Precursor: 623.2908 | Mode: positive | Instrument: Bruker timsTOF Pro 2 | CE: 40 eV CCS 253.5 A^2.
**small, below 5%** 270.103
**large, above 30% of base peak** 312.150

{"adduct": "[2M+H]+", "formula": "C13H21N5O2S", "precursor_ion": "C26H43N10O4S2+"}
